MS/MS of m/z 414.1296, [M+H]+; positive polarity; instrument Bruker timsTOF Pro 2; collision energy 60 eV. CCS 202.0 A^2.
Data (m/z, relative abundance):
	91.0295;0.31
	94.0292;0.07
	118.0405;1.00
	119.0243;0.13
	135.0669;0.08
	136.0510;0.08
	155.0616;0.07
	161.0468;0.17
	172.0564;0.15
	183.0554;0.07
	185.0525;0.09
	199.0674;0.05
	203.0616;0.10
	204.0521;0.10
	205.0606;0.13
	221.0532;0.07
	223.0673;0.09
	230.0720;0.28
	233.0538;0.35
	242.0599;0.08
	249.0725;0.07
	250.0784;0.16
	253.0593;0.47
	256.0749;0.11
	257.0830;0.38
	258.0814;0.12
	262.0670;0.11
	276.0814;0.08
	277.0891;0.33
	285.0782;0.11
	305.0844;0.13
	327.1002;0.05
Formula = C19H14F3N7O
Smiles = Cc1ccccc1-n1ncc(C(=O)Nc2ccc(-n3cncn3)nc2)c1C(F)(F)F
